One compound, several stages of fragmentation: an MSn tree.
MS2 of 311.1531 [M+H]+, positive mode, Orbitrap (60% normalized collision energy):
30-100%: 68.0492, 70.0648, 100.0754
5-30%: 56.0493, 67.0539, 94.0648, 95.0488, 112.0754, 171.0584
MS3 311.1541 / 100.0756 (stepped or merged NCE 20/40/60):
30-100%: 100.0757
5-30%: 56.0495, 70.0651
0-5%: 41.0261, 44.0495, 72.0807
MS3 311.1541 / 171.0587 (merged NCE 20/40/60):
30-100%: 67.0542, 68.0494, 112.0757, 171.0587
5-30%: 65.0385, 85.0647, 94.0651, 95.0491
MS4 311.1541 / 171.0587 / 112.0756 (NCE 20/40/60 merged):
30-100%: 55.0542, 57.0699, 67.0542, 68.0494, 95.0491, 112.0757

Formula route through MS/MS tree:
C14H23N4O2S+, minus C9H13N3OS gives C5H10NO+
C14H23N4O2S+, minus C7H12N2O gives C7H11N2OS+, minus CHNS gives C6H10NO+
formula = C14H22N4O2S
smiles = C1CC(c2nsc(N3CC(N4CCOCC4)C3)n2)CCO1
